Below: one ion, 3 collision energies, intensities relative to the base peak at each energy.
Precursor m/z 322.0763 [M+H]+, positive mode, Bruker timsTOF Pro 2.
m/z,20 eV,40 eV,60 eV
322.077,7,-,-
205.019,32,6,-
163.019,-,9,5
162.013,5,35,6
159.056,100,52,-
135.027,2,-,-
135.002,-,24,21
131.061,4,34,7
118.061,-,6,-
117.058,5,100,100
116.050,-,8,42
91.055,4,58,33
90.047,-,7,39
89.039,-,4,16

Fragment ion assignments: 162.013 C7H4N3S+; 159.056 C9H7N2O+; 131.061 C8H7N2+; 91.055 C7H7+; 90.047 C7H6+; 89.039 C7H5+. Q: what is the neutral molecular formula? C16H11N5OS. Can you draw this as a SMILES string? Cc1ccc(-c2nnc(Sc3ccc4nccnc4n3)o2)cc1.
